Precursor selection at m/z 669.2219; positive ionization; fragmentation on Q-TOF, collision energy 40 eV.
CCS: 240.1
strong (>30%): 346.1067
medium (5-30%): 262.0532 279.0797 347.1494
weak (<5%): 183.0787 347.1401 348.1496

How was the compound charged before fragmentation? [2M+Na]+
Which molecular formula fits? C16H18FNO5
Write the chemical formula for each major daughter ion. 346.1067 C16H18FNNaO5+
What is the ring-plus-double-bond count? 8
Any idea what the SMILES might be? O=C(NC1CCOc2c(F)cccc21)C1=CC(O)C(O)C(O)C1
